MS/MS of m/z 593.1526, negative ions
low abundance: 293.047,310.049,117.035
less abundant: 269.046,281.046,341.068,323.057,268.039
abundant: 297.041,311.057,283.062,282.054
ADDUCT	[M-H]-
NEUTRAL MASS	594.1585
CANDIDATE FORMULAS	C27H30O15 (+2.4 ppm), C27H25Cl2FN10O (+4.2 ppm), C32H26N4O6S (+4.3 ppm), C30H28F2N4O3S2 (+4.7 ppm), C20H27FN6O14 (+5.0 ppm); 449 CHNOPSFCl formulas within 5 ppm
FORMULA	C27H30O15
CLASS	Flavonoids
NP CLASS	Shikimates and Phenylpropanoids; Flavonoids; Flavones
GROUPS	phenol, alcohol, glycoside, benzene ring
SMILES	OCC1OC(Oc2cc3oc(-c4ccc(O)cc4)cc(=O)c3c(O)c2C2OC(CO)C(O)C(O)C2O)C(O)C(O)C1O
NAME	Saponarin
REPORTED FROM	Plagiomnium cuspidatum, Hordeum vulgare, Bryonia dioica and others
INSTRUMENT	Orbitrap ID-X
COLLISION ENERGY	60% (normalized)
